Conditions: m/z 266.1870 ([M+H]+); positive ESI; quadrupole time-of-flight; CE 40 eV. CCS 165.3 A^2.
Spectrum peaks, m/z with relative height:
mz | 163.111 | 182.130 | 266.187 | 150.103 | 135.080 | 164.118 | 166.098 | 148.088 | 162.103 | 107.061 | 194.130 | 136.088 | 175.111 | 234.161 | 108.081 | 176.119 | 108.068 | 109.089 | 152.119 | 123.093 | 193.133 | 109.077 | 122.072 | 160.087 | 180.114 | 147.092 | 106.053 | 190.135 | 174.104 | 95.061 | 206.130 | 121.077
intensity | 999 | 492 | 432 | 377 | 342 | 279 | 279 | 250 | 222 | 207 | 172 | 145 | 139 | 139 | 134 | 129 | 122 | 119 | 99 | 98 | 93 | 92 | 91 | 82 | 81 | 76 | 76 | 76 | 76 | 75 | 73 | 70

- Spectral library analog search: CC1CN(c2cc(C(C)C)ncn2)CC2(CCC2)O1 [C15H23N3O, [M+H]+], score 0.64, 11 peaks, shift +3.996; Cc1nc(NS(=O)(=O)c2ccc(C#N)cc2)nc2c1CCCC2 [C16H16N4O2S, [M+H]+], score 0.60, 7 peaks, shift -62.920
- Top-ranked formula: C14H23N3O2
- Main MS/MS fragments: 182.130 C9H16N3O+, 166.098 C8H12N3O+, 150.103 C8H12N3+
- For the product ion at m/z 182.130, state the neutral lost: C5H8O
- Best-matching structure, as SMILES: CCN(CC1CCCO1)c1cc(C)nc(COC)n1
